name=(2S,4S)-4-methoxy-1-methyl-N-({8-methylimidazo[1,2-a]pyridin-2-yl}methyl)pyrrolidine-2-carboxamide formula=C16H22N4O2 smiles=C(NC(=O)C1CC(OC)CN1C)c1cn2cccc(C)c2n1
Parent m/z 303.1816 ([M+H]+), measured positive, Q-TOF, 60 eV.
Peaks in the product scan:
# Major
82.066 [C5H8N+]
# Moderate
67.043 [C4H5N+], 114.092 [C6H12NO+], 119.061 [C7H7N2+], 145.077 [C9H9N2+]
# Minor
80.051 [C5H6N+], 92.050 [C6H6N+]
